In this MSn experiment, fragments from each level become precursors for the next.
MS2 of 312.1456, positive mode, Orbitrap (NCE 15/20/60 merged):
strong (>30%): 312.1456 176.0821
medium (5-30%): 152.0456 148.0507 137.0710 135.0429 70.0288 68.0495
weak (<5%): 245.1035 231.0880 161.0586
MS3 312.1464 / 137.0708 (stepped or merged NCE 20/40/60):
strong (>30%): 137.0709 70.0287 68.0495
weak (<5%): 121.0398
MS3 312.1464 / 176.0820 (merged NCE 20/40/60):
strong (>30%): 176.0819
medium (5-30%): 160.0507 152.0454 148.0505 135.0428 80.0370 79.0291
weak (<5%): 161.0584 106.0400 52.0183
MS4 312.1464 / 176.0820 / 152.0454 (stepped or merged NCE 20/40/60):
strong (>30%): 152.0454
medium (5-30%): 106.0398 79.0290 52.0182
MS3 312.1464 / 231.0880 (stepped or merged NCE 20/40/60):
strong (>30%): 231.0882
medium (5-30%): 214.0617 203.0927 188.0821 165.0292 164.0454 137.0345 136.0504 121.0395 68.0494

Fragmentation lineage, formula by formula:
C16H18N5O2+, minus C9H9N3O gives C7H9N2O+
C16H18N5O2+, minus C7H8N2O gives C9H10N3O+
Fragmented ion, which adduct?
[M+H]+
Formula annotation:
C16H17N5O2
Proposed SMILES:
c1(C(=O)Nc2cnc(CC3CC3)nc2)cc(=O)[nH]c(C2CC2)n1
